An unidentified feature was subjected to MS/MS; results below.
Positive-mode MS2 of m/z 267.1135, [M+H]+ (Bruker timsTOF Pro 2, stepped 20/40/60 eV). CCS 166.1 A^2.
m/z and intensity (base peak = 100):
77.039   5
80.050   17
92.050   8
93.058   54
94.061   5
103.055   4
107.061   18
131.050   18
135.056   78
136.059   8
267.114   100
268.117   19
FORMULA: C16H14N2O2
SMILES: O=C(Cc1cc2ccccc2o1)NCc1ccncc1
